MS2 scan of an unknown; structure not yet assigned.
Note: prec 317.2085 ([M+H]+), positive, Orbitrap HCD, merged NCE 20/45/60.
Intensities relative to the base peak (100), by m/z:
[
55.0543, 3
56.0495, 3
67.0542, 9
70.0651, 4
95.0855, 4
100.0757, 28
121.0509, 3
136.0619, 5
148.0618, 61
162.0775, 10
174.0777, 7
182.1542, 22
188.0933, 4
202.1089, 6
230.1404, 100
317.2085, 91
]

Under [M+H]+, neutral M equals 317.2085 - 1.0073 = 316.2012 Da.
Filtering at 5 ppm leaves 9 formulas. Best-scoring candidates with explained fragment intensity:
C16H24N6O +0.2 ppm, 100%
C16H32N2S2 +1.7 ppm, 8%
C13H25FN6O2 -3.4 ppm, 27%
C11H24F4N6 +4.3 ppm, 41%
C15H28N2O5 +4.4 ppm, 27%
m/z 100.0757 unexplained by C11H24F4N6; explained by C16H24N6O as C5H10NO+.
Consensus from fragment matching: C16H24N6O (+0.2 ppm error, RDBE 8).
Subformula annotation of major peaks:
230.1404 C12H16N5+, loss of morpholine (C4H9NO)
202.1089 C10H12N5+, loss of C6H13NO
182.1542 C11H20NO+, loss of C5H5N5
174.0777 C8H8N5+, loss of C8H17NO
162.0775 C7H8N5+, loss of C9H17NO
148.0618 C6H6N5+, loss of C10H19NO
136.0619 C5H6N5+, loss of C11H19NO
100.0757 C5H10NO+, loss of C11H15N5; methylene-morpholinium
67.0542 C5H7+, loss of C11H18N6O
We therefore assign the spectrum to c1nc(N2CCC(CCN3CCOCC3)CC2)c2cn[nH]c2n1, a compound of formula C16H24N6O.
